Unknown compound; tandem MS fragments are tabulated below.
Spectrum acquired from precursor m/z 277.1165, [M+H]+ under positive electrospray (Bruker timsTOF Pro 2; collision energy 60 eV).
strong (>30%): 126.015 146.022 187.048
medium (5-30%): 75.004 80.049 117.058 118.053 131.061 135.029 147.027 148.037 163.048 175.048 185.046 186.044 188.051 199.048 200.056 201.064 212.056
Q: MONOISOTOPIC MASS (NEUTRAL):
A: 276.1086
Q: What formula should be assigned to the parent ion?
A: C12H16F3N2O2+
Q: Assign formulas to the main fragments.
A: 187.048 C8H6F3N2+; 185.046 C9H6F3N+; 146.022 C6H3F3N+; 126.015 C6H2F2N+; 118.053 C7H6N2+
Q: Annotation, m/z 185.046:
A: C9H6F3N+
Q: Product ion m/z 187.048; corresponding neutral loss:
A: C4H10O2
Q: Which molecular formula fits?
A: C12H15F3N2O2
Q: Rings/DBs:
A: 5
Q: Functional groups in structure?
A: alcohol, methoxy, aniline nitrogen, pyridine, pyrrolidine, trifluoromethyl
Q: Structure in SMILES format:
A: COC1CC(CO)N(c2cc(C(F)(F)F)ccn2)C1
Q: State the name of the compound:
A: [(2S,4R)-4-methoxy-1-[4-(trifluoromethyl)pyridin-2-yl]pyrrolidin-2-yl]methanol
